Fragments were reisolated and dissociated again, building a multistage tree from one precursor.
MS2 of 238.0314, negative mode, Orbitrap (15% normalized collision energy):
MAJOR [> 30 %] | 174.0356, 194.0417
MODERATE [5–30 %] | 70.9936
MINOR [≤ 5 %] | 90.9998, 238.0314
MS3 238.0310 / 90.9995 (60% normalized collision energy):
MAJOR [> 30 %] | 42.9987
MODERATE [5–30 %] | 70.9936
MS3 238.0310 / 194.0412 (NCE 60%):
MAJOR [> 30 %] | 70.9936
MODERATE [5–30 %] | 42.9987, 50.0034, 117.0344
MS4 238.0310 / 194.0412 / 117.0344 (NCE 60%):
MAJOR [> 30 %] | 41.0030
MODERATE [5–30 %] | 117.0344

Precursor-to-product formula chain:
C11H6F2NO3-, minus CO2 gives C10H6F2NO-
{"adduct": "[M-H]-", "formula": "C11H7F2NO3", "smiles": "O=C(O)c1oc(-c2ccccc2)nc1C(F)F"}
